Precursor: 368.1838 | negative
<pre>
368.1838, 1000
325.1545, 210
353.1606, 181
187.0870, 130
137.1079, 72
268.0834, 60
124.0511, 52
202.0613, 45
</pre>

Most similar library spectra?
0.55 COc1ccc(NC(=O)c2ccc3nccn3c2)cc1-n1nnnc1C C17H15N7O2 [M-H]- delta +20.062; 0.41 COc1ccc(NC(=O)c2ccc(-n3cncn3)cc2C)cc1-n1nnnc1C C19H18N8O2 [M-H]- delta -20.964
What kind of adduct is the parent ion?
[M-H]-
What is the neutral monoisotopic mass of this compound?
369.1913
Which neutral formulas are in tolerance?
C18H23N7O2 (-0.7 ppm), C13H26F3N7S (-3.2 ppm), C20H32ClNOS (+4.8 ppm); 26 CHNOPSFCl formulas within 5 ppm
Formula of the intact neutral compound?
C18H23N7O2
What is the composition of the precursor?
C18H22N7O2-
Best-matching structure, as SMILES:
c1(OC)ccc(NC(=O)c2cnn(C(C)(C)C)c2C)cc1-n1nnnc1C
MS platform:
Orbitrap ID-X
CE:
NCE 20%
